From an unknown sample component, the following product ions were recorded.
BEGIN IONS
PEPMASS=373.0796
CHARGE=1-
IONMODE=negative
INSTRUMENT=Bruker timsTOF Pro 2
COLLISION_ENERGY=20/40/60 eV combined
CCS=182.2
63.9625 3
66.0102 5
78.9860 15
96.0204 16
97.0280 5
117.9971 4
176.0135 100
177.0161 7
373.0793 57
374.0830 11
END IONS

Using [M-H]-, the arithmetic 373.0796 + 1.0073 gives 374.0869 Da for M.
Against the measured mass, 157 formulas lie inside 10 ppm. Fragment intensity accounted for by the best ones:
C17H18N4O2S2 -0.6 ppm, 93%
C14H16F2N4O4S +2.3 ppm, 93%
C13H21ClF2N2O4S -2.6 ppm, 93%
Explained-intensity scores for C14H16F2N4O4S and C17H18N4O2S2 are indistinguishable; the molecular formula is C14H16F2N4O4S (+2.3 ppm, RDBE 8).
Assign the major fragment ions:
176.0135 C4H6N3O3S-, loss of C10H9F2NO
96.0204 C3H2N3O-, loss of C11H13F2NO3S
78.9860 CH3O2S-, loss of C13H12F2N4O2
66.0102 C2N3-, loss of C12H15F2NO4S
63.9625 O2S-, loss of C14H15F2N4O2
Annotated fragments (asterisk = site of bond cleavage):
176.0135 *Nc1nc(CS(C)(=O)=O)no1
96.0204 *Cc1noc(N*)n1
78.9860 *S(C)(=O)=O
The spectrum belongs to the C14H16F2N4O4S compound CC(CNC(=O)Nc1nc(CS(C)(=O)=O)no1)c1ccc(F)cc1F.
